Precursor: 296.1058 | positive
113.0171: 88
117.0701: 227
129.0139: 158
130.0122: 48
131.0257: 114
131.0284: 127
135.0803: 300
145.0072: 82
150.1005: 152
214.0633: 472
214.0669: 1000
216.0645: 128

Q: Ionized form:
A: [M+H]+
Q: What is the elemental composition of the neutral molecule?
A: C13H17N3O3S
Q: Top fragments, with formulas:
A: 145.0072 C4H5N2O2S+, 135.0803 C9H11O+, 129.0139 C4H5N2OS+, 117.0701 C9H9+
Q: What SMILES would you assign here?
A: Cc1ccc(C2CCCN2S(=O)(=O)c2cn(C)cn2)o1
Q: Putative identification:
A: 1-methyl-4-{[2-(5-methylfuran-2-yl)pyrrolidin-1-yl]sulfonyl}-1H-imidazole
Q: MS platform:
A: Bruker timsTOF Pro 2
Q: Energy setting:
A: 20 eV
Q: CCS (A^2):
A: 232.5
